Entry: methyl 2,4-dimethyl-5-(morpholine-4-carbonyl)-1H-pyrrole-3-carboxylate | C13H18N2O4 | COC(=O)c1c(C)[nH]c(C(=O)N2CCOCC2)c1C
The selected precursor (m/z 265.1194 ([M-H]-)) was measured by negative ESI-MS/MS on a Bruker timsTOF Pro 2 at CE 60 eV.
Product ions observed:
ms2 <- data.frame(mz = c(93.058, 92.051, 137.048, 152.072, 122.061, 151.064, 121.052, 120.046),
  I = c(999, 786, 254, 253, 229, 151, 90, 79),
  ann = c("C6H7N-", "C6H6N-", "C7H7NO2-", "C8H10NO2-", "C7H8NO-", "C8H9NO2-", NA, "C7H6NO-"))
